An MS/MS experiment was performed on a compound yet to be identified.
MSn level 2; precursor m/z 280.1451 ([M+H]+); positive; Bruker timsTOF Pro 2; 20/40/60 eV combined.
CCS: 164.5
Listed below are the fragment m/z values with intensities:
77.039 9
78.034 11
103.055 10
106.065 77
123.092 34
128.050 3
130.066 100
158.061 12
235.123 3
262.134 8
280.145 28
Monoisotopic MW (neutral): 279.1372. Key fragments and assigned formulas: 262.134 C17H16N3+; 158.061 C10H8NO+; 130.066 C9H8N+; 123.092 C7H11N2+; 106.065 C7H8N+; 78.034 C5H4N+; 77.039 C6H5+. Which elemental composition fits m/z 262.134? C17H16N3+. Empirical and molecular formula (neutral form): C17H17N3O. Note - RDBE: 11. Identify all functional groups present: amide; benzene ring; pyridine; indole. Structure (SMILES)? CC(NC(=O)Cc1c[nH]c2ccccc12)c1ccccn1.
